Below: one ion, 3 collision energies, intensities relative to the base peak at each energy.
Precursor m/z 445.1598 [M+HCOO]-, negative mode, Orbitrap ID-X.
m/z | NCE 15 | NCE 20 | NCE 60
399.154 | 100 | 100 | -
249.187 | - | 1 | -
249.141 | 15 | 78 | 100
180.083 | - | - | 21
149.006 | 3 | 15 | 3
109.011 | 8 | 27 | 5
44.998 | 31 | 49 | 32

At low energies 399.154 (C22H24FN2O2S-) dominates the spectrum; 249.141 (C14H18FN2O-) does so at high energies.
{"formula": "C22H25FN2O2S", "smiles": "c1cccc(SCC(=O)N2CCCC(C)(C(=O)NCc3cccc(F)c3)C2)c1", "name": "N-[(3-FLUOROPHENYL)METHYL]-3-METHYL-1-[2-(PHENYLSULFANYL)ACETYL]PIPERIDINE-3-CARBOXAMIDE"}
